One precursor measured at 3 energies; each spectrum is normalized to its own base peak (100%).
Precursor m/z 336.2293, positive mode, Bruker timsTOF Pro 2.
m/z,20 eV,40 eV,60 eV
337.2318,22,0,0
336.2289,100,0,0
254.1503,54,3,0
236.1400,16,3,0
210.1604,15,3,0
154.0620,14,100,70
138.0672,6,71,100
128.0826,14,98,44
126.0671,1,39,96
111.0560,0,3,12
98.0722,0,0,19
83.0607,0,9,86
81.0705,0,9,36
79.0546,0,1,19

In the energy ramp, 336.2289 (C18H30N3O3+) starts as the base peak and 138.0672 (C6H8N3O+) ends as it.
How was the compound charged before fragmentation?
[M+H]+
Which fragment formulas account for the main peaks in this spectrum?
254.1503 C12H20N3O3+; 236.1400 C12H18N3O2+; 210.1604 C11H20N3O+; 154.0620 C6H8N3O2+; 138.0672 C6H8N3O+; 128.0826 C5H10N3O+; 126.0671 C5H8N3O+; 111.0560 C5H7N2O+
Chemical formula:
C18H29N3O3
Propose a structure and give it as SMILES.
Cc1c(NC(=O)C(C)(O)C2CCC2)c(=O)n(C2CCCCC2)n1C
